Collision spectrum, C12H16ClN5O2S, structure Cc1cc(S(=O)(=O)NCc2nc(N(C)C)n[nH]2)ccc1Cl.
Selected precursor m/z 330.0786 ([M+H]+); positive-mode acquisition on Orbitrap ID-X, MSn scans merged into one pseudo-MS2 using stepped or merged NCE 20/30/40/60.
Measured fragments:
330.079:40[C12H17ClN5O2S+] 143.092:25 125.082:85[C5H9N4+] 125.015:4[C7H6Cl+] 97.076:3 71.060:100 70.065:5 56.037:7 55.029:19 44.049:5[C2H6N+] 42.034:2[C2H4N+]
